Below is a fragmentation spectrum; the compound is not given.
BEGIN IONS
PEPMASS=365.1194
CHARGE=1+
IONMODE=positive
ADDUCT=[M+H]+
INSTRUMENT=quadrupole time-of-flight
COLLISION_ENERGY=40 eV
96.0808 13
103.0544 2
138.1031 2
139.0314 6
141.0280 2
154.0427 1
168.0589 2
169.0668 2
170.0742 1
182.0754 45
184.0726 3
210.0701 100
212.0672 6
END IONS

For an [M+H]+ ion, the uncharged species has mass 365.1194 - 1.0073 = 364.1121 Da.
Accurate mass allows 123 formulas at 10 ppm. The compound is C17H21ClN4OS (-0.9 ppm, 9 rings plus double bonds).
Can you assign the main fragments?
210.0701 C9H12N3OS+, loss of C8H10ClN
182.0754 C8H12N3S+, loss of C9H10ClNO
139.0314 C8H8Cl+, loss of C9H14N4OS
Rough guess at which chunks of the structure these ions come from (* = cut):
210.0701 *C(=O)CSc1nnc2n1CCCCC2
182.0754 *CSc1nnc2n1CCCCC2
139.0314 *CCc1ccc(Cl)cc1
Everything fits O=C(CSc1nnc2n1CCCCC2)NCCc1ccc(Cl)cc1, a C17H21ClN4OS molecule.
